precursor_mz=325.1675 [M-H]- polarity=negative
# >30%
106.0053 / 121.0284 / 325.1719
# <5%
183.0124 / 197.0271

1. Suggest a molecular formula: C18H22N4O2
2. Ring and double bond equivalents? 10
3. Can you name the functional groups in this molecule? tertiary amine, nitrile, benzene ring, morpholine
4. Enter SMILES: Cc1ccc(C(CNc2oc(C)nc2C#N)N2CCOCC2)cc1
5. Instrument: Bruker timsTOF Pro 2
6. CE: 20/40/60 eV combined
7. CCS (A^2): 186.9
